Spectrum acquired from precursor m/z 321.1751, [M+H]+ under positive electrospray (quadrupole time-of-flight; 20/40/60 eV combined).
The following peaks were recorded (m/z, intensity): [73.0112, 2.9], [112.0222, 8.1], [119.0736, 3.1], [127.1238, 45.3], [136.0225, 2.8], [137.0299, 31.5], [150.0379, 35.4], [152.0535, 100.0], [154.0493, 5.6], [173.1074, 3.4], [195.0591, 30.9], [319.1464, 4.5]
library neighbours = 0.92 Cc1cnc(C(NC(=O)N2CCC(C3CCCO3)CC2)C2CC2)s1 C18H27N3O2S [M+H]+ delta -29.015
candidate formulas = C17H30Cl2O (+1.4 ppm), C16H24N4OS (+2.3 ppm), C12H24N4O6 (-5.5 ppm); 27 CHNOPSFCl formulas within 10 ppm
formula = C16H24N4OS
precursor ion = C16H25N4OS+
fragments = 195.0591 C9H11N2OS+; 152.0535 C8H10NS+; 150.0379 C8H8NS+; 137.0299 C7H7NS+; 127.1238 C7H15N2+; 112.0222 C5H6NS+
smiles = s1c(C)cnc1C(NC(=O)N1CCN(C2CC2)CC1)C1CC1
